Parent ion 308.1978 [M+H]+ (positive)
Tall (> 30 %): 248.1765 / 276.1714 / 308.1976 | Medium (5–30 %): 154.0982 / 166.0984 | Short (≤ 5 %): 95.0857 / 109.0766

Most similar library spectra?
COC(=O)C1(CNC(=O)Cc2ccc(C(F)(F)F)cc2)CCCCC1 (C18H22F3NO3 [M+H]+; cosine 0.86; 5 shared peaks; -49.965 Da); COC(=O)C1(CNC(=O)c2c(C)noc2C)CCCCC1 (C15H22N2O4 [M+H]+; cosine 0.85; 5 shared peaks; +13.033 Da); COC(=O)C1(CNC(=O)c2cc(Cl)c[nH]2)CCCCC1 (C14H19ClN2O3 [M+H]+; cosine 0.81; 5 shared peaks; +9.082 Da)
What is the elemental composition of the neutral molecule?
C16H25N3O3
Formula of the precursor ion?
C16H26N3O3+
What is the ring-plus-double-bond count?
6
Assigned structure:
COC(=O)C1(CNC(=O)Cn2nc(C)cc2C)CCCCC1
MS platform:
Bruker timsTOF Pro 2
Collision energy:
20 eV
Collision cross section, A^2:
175.5
